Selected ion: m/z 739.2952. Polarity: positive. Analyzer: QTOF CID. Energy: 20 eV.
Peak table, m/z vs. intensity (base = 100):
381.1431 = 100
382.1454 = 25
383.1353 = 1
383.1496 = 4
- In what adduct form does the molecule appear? [2M+Na]+
- Monoisotopic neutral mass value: 358.1529
- Which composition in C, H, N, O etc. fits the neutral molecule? C19H22N2O5
- How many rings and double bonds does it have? 10
